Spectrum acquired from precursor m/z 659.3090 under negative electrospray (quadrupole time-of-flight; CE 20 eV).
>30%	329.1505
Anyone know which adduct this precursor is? [2M-H]-. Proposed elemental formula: C18H22N2O4. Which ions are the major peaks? 329.1505 C18H21N2O4-. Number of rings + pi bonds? 9.
